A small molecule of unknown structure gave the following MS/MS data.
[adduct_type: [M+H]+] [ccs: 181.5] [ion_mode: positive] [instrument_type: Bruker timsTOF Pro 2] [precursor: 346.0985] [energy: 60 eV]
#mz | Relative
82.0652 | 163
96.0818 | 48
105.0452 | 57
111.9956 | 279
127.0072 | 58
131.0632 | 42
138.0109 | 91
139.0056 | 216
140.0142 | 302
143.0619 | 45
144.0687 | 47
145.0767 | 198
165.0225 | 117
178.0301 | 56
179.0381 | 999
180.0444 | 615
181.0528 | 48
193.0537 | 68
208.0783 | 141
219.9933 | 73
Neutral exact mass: 345.0914. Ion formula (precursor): C14H21ClN3O3S+. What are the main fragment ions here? 219.9933 C6H7ClN3O2S+; 165.0225 C8H6ClN2+; 139.0056 C6H4ClN2+; 138.0109 C7H5ClN+; 127.0072 C5H4ClN2+; 111.9956 C5H3ClN+; 105.0452 C6H5N2+; 82.0652 C5H8N+. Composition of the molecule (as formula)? C14H20ClN3O3S. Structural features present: alcohol, aniline nitrogen, sulfonamide, pyridine, piperidine, aryl chloride. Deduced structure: c1c(S(=O)(=O)N2CCCC3CC32)cnc(NCCCO)c1Cl.
